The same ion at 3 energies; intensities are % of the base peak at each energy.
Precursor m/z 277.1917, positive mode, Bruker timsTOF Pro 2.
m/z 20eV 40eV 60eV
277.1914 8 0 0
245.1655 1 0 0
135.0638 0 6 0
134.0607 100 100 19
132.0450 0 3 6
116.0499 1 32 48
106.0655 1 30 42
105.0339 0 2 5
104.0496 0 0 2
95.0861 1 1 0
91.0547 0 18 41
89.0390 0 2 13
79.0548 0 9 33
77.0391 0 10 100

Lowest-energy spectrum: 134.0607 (C8H8NO+) on top. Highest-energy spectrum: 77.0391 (C6H5+) on top.
Adduct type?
[M+H]+
Formula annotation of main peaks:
134.0607 C8H8NO+, 116.0499 C8H6N+, 106.0655 C7H8N+, 91.0547 C7H7+, 89.0390 C7H5+, 79.0548 C6H7+, 77.0391 C6H5+
Neutral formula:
C16H24N2O2
Canonical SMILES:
CNc1ccccc1C(=O)NC1CC(C)(OC)C1(C)C
